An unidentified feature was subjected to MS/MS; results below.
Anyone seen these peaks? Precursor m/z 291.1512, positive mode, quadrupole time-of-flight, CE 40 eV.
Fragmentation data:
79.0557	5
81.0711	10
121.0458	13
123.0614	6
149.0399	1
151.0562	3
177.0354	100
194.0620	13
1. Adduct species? [M+H]+
2. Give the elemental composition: C16H19FN2O2
3. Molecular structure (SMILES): Cc1ccc(F)c2oc(C(=O)NC3(CN)CCCC3)cc12
